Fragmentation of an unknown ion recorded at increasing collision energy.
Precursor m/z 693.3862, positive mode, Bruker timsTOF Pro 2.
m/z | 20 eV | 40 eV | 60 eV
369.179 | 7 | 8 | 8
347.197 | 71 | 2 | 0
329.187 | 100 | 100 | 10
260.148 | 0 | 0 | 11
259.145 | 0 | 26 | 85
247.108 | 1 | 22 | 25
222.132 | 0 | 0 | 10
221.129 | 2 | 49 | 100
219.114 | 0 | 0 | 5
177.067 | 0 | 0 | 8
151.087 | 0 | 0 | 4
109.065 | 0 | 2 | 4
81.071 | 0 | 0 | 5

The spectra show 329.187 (C19H25N2O3+) as the strongest signal at low energy, with 221.129 (C12H17N2O2+) taking its place at high energy.
Fragmented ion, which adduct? [2M+H]+. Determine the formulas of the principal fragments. 347.197 C19H27N2O4+; 329.187 C19H25N2O3+; 259.145 C15H19N2O2+; 247.108 C13H15N2O3+; 221.129 C12H17N2O2+. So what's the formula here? C19H26N2O4. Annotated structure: CN1C(=O)C(C)(C)COc2ccc(NC(=O)CC3(O)CCCC3)cc21.
